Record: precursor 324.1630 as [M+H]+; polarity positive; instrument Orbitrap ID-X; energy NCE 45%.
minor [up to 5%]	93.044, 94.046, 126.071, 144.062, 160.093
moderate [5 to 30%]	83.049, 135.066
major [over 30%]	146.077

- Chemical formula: C15H19F2N5O
- What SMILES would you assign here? Cc1cncnc1-c1noc(CC2CCN(CC(F)F)CC2)n1
